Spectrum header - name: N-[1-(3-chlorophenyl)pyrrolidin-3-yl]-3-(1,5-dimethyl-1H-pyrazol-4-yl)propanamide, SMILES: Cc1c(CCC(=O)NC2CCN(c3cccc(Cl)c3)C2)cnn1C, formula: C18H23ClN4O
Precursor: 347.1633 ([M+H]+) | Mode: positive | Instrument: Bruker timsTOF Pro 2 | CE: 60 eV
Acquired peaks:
mz	rel_int	ion
109.0767	100	C6H9N2+
111.0003	10	C6H4Cl+
138.0111	11	C7H5ClN+
140.0271	3	C7H7ClN+
178.0421	3	C10H9ClN+
180.0581	11	C10H11ClN+
Collision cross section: 178.4
